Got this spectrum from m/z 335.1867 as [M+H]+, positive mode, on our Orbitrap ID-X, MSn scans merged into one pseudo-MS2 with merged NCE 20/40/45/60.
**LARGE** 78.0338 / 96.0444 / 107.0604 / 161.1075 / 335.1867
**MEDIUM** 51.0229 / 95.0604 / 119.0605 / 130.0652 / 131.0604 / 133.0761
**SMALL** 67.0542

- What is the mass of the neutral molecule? 334.1794
- Formula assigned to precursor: C20H23N4O+
- For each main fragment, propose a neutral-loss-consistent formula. 161.1075 C10H13N2+; 107.0604 C6H7N2+; 96.0444 C5H6NO+; 78.0338 C5H4N+; 51.0229 C4H3+
- Assign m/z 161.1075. C10H13N2+
- To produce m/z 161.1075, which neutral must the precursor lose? C10H10N2O
- From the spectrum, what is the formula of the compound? C20H22N4O
- Sum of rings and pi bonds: 12
- What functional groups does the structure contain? amide, nitrile, benzene ring, pyridine, pyrrolidine
- Which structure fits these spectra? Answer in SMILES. N#Cc1ccc(CCC(=O)NCC2CCCN2c2ccccn2)cc1
